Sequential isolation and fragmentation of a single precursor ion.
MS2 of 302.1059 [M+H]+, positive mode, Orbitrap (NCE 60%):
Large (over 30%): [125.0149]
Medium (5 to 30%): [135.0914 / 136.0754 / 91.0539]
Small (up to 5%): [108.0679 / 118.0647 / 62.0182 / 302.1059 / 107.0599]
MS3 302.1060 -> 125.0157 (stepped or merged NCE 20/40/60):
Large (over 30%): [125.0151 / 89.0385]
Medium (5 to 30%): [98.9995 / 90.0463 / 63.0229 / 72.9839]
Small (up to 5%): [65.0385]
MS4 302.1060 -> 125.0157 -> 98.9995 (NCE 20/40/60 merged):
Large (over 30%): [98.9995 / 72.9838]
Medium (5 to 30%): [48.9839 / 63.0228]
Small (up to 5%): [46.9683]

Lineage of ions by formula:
C16H17ClN3O+ -(C9H11N3O)-> C7H6Cl+ -(C2H2)-> C5H4Cl+
What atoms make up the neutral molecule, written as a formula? C16H16ClN3O
Assigned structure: O=C(NCc1ccccc1Cl)c1cc2c(nn1)CCCC2
